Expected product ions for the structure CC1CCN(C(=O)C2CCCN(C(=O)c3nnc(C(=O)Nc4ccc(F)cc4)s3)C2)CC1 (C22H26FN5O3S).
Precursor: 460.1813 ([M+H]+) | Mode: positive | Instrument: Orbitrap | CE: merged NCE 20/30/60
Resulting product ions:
55.054: 10 <C4H7+>, 67.054: 17 <C5H7+>, 84.985: 11 <C2HN2S+>,
94.065: 17 <C6H8N+>, 100.112: 100 <C6H14N+>, 110.060: 17 <C6H8NO+>,
126.091: 29 <C7H12NO+>, 153.048: 50, 182.007: 8,
237.160: 30 <C13H21N2O2+>, 361.077: 55 <C16H14FN4O3S+>, 460.181: 55 <C22H27FN5O3S+>
